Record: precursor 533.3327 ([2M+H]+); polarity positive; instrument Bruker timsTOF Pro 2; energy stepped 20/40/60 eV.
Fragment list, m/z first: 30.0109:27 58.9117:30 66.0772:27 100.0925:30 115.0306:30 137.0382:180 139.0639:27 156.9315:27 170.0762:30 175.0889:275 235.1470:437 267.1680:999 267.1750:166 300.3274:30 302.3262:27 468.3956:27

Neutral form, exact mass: 266.1630. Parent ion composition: C28H45N4O6+. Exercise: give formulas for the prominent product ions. 175.0889 C10H11N2O+. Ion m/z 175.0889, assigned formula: C10H11N2O+. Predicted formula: C14H22N2O3. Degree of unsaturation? 5. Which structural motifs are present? ester; methoxy; tertiary amine; pyrrolidine. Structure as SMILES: COC(=O)c1cnoc1CN1CCCC1C(C)(C)C.
